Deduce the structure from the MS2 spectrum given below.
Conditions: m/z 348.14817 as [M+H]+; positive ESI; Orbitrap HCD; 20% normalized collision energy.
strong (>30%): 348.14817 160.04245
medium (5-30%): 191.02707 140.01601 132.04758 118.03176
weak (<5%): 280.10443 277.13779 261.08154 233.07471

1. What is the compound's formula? C16H21N5O2S
2. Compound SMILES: C1CN(c2nc(C)cc(CNC(=O)c3sc(C)nc3C)n2)CCO1
